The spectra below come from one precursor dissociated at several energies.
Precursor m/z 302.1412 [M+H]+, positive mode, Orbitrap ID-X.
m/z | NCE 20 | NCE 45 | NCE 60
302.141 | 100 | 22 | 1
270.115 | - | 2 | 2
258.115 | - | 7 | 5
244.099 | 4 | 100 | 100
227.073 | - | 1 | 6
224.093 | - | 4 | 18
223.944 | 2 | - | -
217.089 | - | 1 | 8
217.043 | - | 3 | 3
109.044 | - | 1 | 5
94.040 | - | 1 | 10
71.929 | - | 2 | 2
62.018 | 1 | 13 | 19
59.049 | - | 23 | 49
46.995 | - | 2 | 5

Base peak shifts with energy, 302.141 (C15H17FN5O+) first, then 244.099 (C12H11FN5+) at the top of the ramp.
Assigned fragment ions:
244.099 C12H11FN5+; 224.093 C12H10N5+; 59.049 C3H7O+
Give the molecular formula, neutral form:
C15H16FN5O
Proposed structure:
COCCn1cnc2c(Nc3cc(F)ccc3C)ncnc21
